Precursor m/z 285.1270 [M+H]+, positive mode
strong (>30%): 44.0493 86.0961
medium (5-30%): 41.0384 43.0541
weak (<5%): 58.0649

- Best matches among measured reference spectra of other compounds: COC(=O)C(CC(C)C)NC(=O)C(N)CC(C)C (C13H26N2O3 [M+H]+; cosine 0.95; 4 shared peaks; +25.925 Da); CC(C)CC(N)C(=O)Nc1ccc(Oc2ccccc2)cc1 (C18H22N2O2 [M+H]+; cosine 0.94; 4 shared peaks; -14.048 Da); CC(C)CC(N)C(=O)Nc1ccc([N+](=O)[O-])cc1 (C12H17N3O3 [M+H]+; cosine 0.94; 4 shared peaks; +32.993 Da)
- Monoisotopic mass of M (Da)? 284.1195
- Formulas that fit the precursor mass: C11H14F2N6O (0.0 ppm), C13H17F5O (-0.8 ppm), C13H20N2O3S (+0.9 ppm), C8H15F3N6O2 (-4.0 ppm), C7H21N6O2PS (+4.5 ppm); 16 CHNOPSFCl formulas within 5 ppm
- MolecularFormula: C13H20N2O3S
- Which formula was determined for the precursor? C13H21N2O3S+
- So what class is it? Thiophenes / Thiophene carboxylic acids and derivatives
- Suggested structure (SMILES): CCCNC(C)C(=O)Nc1c(C)csc1C(=O)OC
- Name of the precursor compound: Articaine
- Instrument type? Orbitrap ID-X
- Energy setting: 60% (normalized)
